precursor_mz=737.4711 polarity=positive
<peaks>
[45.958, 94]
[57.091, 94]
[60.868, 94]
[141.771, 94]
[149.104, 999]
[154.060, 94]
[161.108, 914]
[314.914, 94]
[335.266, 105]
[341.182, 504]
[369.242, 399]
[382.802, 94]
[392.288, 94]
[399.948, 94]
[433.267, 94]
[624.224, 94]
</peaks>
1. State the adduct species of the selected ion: [2M+H]+
2. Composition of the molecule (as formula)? C20H28N6O
3. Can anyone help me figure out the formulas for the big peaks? 369.242 C20H29N6O+; 161.108 C10H13N2+
4. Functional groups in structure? lactam; secondary amine; pyridine; pyrrolidine; pyrazole
5. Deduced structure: CN1C(=O)CC(CNCc2ccc(N3CCCC3)nc2)C1c1cnn(C)c1
6. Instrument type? Bruker timsTOF Pro 2
7. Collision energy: 40 eV
8. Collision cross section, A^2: 273.7
